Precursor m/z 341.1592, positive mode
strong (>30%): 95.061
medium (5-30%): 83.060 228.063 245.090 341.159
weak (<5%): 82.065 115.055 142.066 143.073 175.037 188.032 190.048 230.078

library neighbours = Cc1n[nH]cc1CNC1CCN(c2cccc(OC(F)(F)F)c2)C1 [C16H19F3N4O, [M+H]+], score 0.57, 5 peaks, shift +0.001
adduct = [M+H]+
candidate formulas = C18H23ClF2N2 (+0.4 ppm), C16H19F3N4O (+2.4 ppm), C14H24N6S2 (+4.5 ppm), C12H26FN4O2PS (+6.2 ppm); 49 CHNOPSFCl formulas within 10 ppm
formula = C16H19F3N4O
fragments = 245.090 C11H12F3N2O+, 95.061 C5H7N2+, 83.060 C4H7N2+
smiles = Cn1nccc1CNC1CCN(c2cccc(OC(F)(F)F)c2)C1
instrument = Bruker timsTOF Pro 2
collision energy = stepped 20/40/60 eV
ccs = 166.0
